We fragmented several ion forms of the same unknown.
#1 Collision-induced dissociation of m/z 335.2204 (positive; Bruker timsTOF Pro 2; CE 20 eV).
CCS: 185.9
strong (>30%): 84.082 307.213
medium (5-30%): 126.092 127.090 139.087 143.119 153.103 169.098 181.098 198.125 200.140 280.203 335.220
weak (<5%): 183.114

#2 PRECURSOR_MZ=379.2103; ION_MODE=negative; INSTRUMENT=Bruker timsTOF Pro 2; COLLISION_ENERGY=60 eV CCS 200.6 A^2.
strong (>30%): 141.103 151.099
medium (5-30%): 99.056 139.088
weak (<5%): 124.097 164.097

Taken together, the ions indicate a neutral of 334.2131 from 335.2204 as [M+H]+, 334.2121 from 379.2103 as [M+HCOO]-.
formula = C16H26N6O2
fragments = from the [M+HCOO]- precursor, 151.099 C7H11N4-, 141.103 C7H13N2O-, 139.088 C7H11N2O-, 99.056 C4H7N2O-
smiles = CC(=O)NC1CCCN(C(=O)Cn2nnnc2C2CCCCC2)C1
